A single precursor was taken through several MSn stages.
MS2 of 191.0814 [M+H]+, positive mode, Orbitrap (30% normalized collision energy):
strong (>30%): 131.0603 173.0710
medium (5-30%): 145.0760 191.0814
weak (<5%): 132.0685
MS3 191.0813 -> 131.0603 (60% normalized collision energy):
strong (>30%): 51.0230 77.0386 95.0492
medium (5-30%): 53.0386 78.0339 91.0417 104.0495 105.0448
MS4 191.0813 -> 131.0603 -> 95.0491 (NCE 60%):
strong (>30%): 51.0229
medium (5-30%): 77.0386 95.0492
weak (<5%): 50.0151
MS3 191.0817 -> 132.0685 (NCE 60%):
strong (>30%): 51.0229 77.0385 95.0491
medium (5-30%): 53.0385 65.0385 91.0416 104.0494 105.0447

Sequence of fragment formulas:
C10H11N2O2+ -(C2H4O2)-> C8H7N2+
C10H11N2O2+ -(C2H3O2)-> C8H8N2+
Which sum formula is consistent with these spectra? C10H10N2O2. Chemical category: Benzimidazoles. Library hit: Procodazole. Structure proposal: O=C(O)CCc1nc2ccccc2[nH]1.
